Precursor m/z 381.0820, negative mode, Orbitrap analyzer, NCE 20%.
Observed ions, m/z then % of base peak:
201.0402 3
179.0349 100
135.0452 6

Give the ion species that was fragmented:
[M-H]-
What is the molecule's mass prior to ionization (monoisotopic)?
382.0900
Formulas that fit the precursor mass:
C16H19ClF4N2S (-0.2 ppm), C15H20F2O7S (-1.3 ppm), C17H18O10 (-1.9 ppm), C11H17ClF2N8OS (-2.6 ppm), C10H22F3N4O2PS2 (+4.9 ppm); 92 CHNOPSFCl formulas within 5 ppm
Formula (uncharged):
C17H18O10
Which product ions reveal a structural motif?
179.0349 = caffeate
Determine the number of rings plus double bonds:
9
Is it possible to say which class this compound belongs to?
Phenylpropanoids and polyketides > Cinnamic acids and derivatives > Hydroxycinnamic acids and derivatives
Propose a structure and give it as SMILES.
O(C(=O)C=Cc1ccc(O)c(O)c1)C1C(O)C=C(C(=O)O)OC1C(O)CO
